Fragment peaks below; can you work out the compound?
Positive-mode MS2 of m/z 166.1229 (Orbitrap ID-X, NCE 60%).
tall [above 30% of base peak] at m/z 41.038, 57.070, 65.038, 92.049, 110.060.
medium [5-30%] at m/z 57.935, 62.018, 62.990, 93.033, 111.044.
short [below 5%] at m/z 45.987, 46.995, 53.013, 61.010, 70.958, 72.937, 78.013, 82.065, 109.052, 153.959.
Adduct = [M+H]+
Neutral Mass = 165.1154
Precursor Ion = C10H16NO+
Fragments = 110.060 C6H8NO+, 93.033 C6H5O+, 92.049 C6H6N+, 65.038 C5H5+, 57.070 C4H9+, 41.038 C3H5+
Neutral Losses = C4H8 (butene) to 110.060
Diagnostic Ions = 57.070 = butyl cation
Formula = C10H15NO
Rdbe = 4
Class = Benzenoids > Phenol ethers
Groups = aniline nitrogen; benzene ring
Smiles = CC(C)COc1ccccc1N
Name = 2-(2-methylpropoxy)aniline
